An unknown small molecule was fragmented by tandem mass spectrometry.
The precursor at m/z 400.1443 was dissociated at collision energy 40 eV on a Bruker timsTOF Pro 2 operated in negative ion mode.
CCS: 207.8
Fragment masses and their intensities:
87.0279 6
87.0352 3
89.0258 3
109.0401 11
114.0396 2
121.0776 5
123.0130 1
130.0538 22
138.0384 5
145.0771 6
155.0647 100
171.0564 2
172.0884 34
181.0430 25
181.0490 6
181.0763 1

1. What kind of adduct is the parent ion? [M+HCOO]-
2. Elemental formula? C18H21N5OS
3. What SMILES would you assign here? CCc1nc(C(C)NC(=O)Nc2cnn(-c3ccccc3)c2C)cs1
4. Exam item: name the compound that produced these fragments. 3-[1-(2-ethyl-1,3-thiazol-4-yl)ethyl]-1-(5-methyl-1-phenyl-1H-pyrazol-4-yl)urea
